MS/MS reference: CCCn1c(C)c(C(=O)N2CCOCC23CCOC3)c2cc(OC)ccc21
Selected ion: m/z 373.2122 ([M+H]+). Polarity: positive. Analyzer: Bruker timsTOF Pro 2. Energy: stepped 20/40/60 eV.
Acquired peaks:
m/z (Th), Abundance, ion
83.050, 44, C5H7O+
100.040, 21, C4H6NO2+
140.071, 26, C7H10NO2+
145.053, 37, 
160.076, 30, C10H10NO+
170.082, 172, C8H12NO3+
173.048, 120, 
188.071, 282, C11H10NO2+
215.095, 30, C13H13NO2+
216.103, 34, C13H14NO2+
230.119, 999, C14H16NO2+
373.214, 797, C21H29N2O4+
CCS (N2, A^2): 189.4
